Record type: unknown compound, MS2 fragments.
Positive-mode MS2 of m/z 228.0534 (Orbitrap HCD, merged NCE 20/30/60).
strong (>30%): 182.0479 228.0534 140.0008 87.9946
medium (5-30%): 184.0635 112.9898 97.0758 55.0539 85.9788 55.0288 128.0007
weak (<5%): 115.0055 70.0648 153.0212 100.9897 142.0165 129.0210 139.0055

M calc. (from [M+H]+): 228.0534 - 1.0073 = 227.0461 Da
Filtering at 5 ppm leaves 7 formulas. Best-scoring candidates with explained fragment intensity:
C9H10ClN3O2 -0.1 ppm, 100%
C8H10N3O3P +0.6 ppm, 100%
C6H13NO6S -1.0 ppm, 76%
C7H6FN5O3 +2.9 ppm, 20%
C5H11FN3O4P -4.4 ppm, 64%
Candidates C9H10ClN3O2 and C8H10N3O3P share identical fragment coverage; final call C9H10ClN3O2 (-0.1 ppm, RDBE 6).
The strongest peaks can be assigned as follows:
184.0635 C8H11ClN3+, loss of carbon dioxide (CO2)
182.0479 C8H9ClN3+, loss of formic acid (or H2O + CO) (CH2O2)
140.0008 C5H3ClN3+, loss of C4H8O2
128.0007 C4H3ClN3+, loss of C5H8O2
115.0055 C4H4ClN2+, loss of C5H7NO2
112.9898 C4H2ClN2+, loss of C5H9NO2
55.0539 C4H7+, loss of C5H4ClN3O2
Explained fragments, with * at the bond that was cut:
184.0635 *c1nc(N2CCCC2)ncc1Cl
182.0479 *c1nc(N2CCCC2)ncc1Cl
115.0055 *c1ncc(Cl)c(*)n1
112.9898 *c1ncc(Cl)c(*)n1
Spectrum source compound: O=C(O)c1nc(N2CCCC2)ncc1Cl, C9H10ClN3O2.
